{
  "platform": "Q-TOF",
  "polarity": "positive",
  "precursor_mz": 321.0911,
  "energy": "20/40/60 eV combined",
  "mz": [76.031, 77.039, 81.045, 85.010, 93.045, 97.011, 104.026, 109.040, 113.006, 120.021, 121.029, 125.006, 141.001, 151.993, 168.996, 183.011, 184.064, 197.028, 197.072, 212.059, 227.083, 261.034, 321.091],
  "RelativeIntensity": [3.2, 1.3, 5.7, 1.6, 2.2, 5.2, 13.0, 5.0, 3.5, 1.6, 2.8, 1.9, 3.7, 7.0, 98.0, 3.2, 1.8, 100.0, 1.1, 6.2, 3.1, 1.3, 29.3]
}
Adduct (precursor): [M+H]+. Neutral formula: C15H16N2O4S. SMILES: CCS(=O)(=O)c1ccccc1C(=O)Nc1cccnc1OC.
